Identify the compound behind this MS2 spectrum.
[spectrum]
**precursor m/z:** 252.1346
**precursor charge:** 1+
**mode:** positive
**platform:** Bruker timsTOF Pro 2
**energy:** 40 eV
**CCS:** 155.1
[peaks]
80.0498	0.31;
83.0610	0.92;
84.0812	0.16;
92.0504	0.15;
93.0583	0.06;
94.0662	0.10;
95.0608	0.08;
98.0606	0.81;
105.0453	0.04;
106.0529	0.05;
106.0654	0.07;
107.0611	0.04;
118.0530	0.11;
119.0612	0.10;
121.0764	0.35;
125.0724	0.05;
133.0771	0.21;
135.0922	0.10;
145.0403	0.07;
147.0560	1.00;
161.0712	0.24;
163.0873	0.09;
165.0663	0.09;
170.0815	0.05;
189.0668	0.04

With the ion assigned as [M+H]+, the free molecule has mass 252.1346 - 1.0073 = 251.1273.
Formula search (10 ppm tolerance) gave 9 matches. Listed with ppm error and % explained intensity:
C12H17N3O3 +1.3 ppm, 97%
C10H19F2N3S +2.2 ppm, 32%
C9H18FN3O4 -3.2 ppm, 39%
C7H18ClN7O +4.7 ppm, 65%
C10H14FN7 -8.6 ppm, 58%
C12H17N3O3 (+1.3 ppm, RDBE 6) gives the best fit to the product ions.
Consistent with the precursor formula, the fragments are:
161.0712 C9H9N2O+, loss of C3H9NO2
147.0560 C8H7N2O+, loss of C4H11NO2
133.0771 C8H9N2+, loss of C4H9NO3
121.0764 C7H9N2+, loss of C5H9NO3
98.0606 C5H8NO+, loss of C7H10N2O2
92.0504 C6H6N+, loss of C6H12N2O3
84.0812 C5H10N+, loss of C7H8N2O3; tetrahydropyridinium (piperidine type)
83.0610 C4H7N2+, loss of C8H11NO3
80.0498 C5H6N+, loss of C7H12N2O3
Annotated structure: rac-(2R,3R)-1-ethyl-2-(1-methyl-1H-pyrazol-5-yl)-6-oxopiperidine-3-carboxylic acid (C12H17N3O3), CCN1C(=O)CCC(C(=O)O)C1c1ccnn1C
